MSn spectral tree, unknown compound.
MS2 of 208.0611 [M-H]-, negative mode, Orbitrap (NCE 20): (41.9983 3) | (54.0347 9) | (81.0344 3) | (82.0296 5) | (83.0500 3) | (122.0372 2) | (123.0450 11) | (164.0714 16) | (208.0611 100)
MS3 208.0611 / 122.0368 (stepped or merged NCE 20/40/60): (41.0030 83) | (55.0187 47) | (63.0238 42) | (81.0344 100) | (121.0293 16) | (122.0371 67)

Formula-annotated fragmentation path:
C10H10NO4-, minus C3H4NO2 gives C7H6O2-
- What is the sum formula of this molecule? C10H11NO4
- Write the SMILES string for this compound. Cc1ccoc1C(=O)NC1(C(=O)O)CC1
